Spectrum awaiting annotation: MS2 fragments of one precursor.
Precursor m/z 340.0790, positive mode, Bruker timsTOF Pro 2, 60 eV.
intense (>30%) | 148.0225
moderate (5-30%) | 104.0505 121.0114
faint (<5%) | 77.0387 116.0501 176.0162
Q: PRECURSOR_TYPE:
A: [M+H]+
Q: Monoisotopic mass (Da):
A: 339.0711
Q: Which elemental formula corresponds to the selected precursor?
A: C14H18N3O3S2+
Q: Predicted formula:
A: C14H17N3O3S2
Q: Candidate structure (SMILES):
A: Cc1ccc2snc(C(=O)N3CCCC(S(N)(=O)=O)C3)c2c1
